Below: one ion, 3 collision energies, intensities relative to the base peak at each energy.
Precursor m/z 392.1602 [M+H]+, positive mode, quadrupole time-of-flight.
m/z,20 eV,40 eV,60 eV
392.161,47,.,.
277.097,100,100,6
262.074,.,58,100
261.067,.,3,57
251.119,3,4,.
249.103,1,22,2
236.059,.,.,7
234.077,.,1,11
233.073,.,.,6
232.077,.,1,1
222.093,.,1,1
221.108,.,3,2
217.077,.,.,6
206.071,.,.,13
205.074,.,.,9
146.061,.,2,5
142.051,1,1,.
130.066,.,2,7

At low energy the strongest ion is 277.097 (C17H13N2O2+), but at high energy 262.074 (C16H10N2O2+) outgrows it.
formula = C22H21N3O4
smiles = COc1ccccc1-c1nn(-c2ccccc2)cc1C(=O)N1CCC(C(=O)O)C1
name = 1-[3-(2-methoxyphenyl)-1-phenyl-1H-pyrazole-4-carbonyl]pyrrolidine-3-carboxylic acid
